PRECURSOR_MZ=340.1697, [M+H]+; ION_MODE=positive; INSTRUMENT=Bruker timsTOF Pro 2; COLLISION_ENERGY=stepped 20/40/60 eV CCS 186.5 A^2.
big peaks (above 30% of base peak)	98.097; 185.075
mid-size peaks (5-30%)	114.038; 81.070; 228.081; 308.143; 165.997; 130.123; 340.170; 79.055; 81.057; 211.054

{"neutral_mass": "339.1617", "formula": "C16H25N3O3S", "rdbe": "6", "smiles": "CCNC(=O)c1cc(NC(=O)NCC2(CCOC)CC2)c(C)s1", "name": "N-ethyl-4-[({[1-(2-methoxyethyl)cyclopropyl]methyl}carbamoyl)amino]-5-methylthiophene-2-carboxamide"}
